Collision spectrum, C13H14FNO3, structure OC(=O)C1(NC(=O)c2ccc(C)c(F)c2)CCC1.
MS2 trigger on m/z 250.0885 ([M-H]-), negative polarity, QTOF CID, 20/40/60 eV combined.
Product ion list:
178.067 / 100 C10H9FNO-, 250.089 / 69 C13H13FNO3-, 109.046 / 53 C7H6F-, 206.099 / 35 C12H13FNO-, 222.057 / 21 C11H9FNO3-, 89.040 / 21 C7H5-, 151.057 / 8, 163.044 / 4 C9H6FNO-, 96.046 / 2 C5H6NO-
CCS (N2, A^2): 161.3
